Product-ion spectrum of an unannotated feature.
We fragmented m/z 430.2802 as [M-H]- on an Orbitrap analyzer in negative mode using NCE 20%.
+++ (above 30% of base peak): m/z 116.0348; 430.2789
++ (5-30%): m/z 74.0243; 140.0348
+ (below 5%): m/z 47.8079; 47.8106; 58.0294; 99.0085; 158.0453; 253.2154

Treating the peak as [M-H]- leaves a neutral of 430.2802 + 1.0073 = 431.2875 Da.
For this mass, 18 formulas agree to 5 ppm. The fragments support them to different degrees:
C23H42FNO3S +1.2 ppm, 95%
C22H41NO7 -1.9 ppm, 97%
C18H37N7O5 +4.3 ppm, 98%
C21H39F2N5S -4.5 ppm, 89%
C16H39F2N7O2S +4.8 ppm, 98%
NOTE: C22H41NO7 and C18H37N7O5 tie on coverage -> reporting C22H41NO7 (-1.9 ppm, RDBE 3)
Assign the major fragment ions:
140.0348 C6H6NO3-, loss of C16H34O4
116.0348 C4H6NO3-, loss of C18H34O4
74.0243 C2H4NO2-, loss of C20H36O5; glycinate
Observed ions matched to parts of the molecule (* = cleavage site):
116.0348 *C(*)C(O)C(N)C(=O)O
74.0243 *C(N)C(=O)O
Identified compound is Fumifungin; C22H41NO7; CCCCCCC(O)CCCCCCC=CC(O)C(OC(C)=O)C(O)C(N)C(=O)O
Class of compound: Lipids and lipid-like molecules > Fatty Acyls > Fatty acids and conjugates
Known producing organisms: Aspergillus fumigatus
